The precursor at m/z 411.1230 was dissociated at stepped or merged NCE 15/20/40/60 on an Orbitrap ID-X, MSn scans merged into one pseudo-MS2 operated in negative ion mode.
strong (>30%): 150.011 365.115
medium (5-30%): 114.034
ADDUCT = [M+HCOO]-
FORMULA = C20H19ClN4O
SMILES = CCCn1cnc2cc(CNC(=O)c3cc4cc(Cl)ccc4[nH]3)ccc21
NAME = 5-CHLORO-N-[(1-PROPYL-1H-1,3-BENZODIAZOL-5-YL)METHYL]-1H-INDOLE-2-CARBOXAMIDE
